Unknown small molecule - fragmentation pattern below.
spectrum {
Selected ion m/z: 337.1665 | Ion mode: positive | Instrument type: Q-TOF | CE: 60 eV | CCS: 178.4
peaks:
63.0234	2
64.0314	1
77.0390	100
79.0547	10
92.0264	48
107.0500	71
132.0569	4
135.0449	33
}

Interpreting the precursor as [M+H]+ gives M = 337.1665 - 1.0073, i.e. 336.1592 Da.
Filtering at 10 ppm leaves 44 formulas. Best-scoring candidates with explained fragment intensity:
C12H20N10S -0.3 ppm, 100%
C19H20N4O2 +1.8 ppm, 100%
C18H24O6 +5.8 ppm, 100%
Fragment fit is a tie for C19H20N4O2 and C18H24O6. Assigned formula C19H20N4O2 (+1.8 ppm, RDBE 12).
With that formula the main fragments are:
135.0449 C8H7O2+, loss of C11H14N4; methylenedioxybenzyl or methoxybenzoyl
132.0569 C7H6N3+, loss of C12H15NO2
107.0500 C7H7O+, loss of C12H14N4O
79.0547 C6H7+, loss of C13H14N4O2
77.0390 C6H5+, loss of C13H16N4O2; phenyl
Give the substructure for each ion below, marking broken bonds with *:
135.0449 *C(=O)c1cccc(OC)c1
107.0500 *c1cccc(OC)c1
79.0547 *c1cccc(*)c1
77.0390 *c1cccc(*)c1
Record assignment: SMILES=COc1cccc(C(=O)N2CCCN(c3ccc(C#N)nc3)CC2)c1; formula=C19H20N4O2
